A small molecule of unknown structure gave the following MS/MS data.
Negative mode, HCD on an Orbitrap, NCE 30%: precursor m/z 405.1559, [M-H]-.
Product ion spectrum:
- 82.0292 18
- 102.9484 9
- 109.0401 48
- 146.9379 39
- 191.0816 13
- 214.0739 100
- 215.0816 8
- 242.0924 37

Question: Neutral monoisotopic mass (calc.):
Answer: 406.1641
Question: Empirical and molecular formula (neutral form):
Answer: C22H22N4O4
Question: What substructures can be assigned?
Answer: amide, methoxy, benzene ring
Question: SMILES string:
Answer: COc1ccccc1CNC(=O)Cn1nc(C(=O)Nc2ccc(C)cc2)ccc1=O
